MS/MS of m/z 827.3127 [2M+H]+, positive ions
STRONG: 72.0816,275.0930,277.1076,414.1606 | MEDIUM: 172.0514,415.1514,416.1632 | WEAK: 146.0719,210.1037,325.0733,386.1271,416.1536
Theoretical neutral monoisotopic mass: 413.1522
Give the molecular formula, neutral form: C20H23N5O3S
Give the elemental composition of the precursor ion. C40H47N10O6S2+
Major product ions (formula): 275.0930 C16H11N4O+; 172.0514 C9H6N3O+; 72.0816 C4H10N+
Functional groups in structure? amide; sulfonamide; benzene ring; pyridine; pyrazole
Putative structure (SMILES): CCN(CC)S(=O)(=O)c1cc(NC(=O)c2cnn(-c3cccnc3)c2)ccc1C
Which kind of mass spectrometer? Bruker timsTOF Pro 2
CE: 60 eV
Collision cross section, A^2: 285.7
